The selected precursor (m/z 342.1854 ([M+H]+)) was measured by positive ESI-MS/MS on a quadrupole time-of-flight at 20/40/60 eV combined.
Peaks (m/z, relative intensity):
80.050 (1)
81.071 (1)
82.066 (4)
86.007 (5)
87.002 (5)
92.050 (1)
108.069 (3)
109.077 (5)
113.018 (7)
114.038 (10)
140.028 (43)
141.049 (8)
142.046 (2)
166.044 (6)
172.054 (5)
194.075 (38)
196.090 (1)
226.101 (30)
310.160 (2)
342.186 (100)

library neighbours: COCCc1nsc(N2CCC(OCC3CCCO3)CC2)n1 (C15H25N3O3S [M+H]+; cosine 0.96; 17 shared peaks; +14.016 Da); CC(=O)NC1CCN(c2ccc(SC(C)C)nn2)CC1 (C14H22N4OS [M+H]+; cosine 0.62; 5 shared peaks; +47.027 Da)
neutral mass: 341.1773
formula: C16H27N3O3S
rdbe: 5
groups: methoxy, piperidine
smiles: COCCc1nsc(N2CCC(OCC3CCCCO3)CC2)n1
